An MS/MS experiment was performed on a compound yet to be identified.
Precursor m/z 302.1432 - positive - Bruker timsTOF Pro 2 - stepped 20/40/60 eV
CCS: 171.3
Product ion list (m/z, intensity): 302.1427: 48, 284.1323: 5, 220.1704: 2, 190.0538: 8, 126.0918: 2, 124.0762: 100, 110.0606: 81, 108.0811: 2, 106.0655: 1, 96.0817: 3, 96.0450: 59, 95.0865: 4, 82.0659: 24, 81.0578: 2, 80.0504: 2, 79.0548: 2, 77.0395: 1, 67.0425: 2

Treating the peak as [M+H]+ leaves a neutral of 302.1432 - 1.0073 = 301.1359 Da.
Within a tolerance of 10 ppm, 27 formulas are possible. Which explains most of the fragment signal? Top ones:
C14H21ClFN3O +0.7 ppm, 100%
C12H17F2N5O2 +3.0 ppm, 99%
C14H23NO4S +3.8 ppm, 100%
C15H16FN5O +6.8 ppm, 99%
Rather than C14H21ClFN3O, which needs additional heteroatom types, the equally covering C14H23NO4S is selected (+3.8 ppm, RDBE 4).
Subformula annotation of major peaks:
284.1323 C14H22NO3S+, loss of water (H2O)
190.0538 C7H12NO3S+, loss of C7H12O
124.0762 C7H10NO+, loss of C7H14O3S
110.0606 C6H8NO+, loss of C8H16O3S
96.0450 C5H6NO+, loss of C9H18O3S
95.0865 C7H11+, loss of C7H13NO4S
82.0659 C5H8N+, loss of C9H16O4S
Fragment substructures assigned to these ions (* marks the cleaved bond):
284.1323 *C1(CS(=O)(=O)Cc2c(CC)noc2C)CCCCC1
190.0538 *S(=O)(=O)Cc1c(CC)noc1C
124.0762 *Cc1c(CC)noc1C
110.0606 *c1c(CC)noc1C
The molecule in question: 1-{[(3-ethyl-5-methyl-1,2-oxazol-4-yl)methanesulfonyl]methyl}cyclohexan-1-ol (C14H23NO4S), SMILES CCc1noc(C)c1CS(=O)(=O)CC1(O)CCCCC1.
